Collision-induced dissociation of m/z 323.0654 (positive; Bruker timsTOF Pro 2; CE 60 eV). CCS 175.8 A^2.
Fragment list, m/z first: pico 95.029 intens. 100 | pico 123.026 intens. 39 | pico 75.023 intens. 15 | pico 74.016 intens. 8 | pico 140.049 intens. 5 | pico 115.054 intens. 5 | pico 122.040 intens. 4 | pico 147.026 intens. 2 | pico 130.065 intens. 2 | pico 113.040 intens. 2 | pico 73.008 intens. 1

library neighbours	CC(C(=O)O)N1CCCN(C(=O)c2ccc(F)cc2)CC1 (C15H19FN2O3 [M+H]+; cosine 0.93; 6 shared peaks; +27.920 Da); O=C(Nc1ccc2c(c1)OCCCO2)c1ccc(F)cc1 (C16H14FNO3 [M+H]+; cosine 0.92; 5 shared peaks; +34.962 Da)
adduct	[M+H]+
formula	C18H11FN2OS
precursor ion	C18H12FN2OS+
smiles	N#Cc1cc(-c2ccccc2)sc1NC(=O)c1ccc(F)cc1
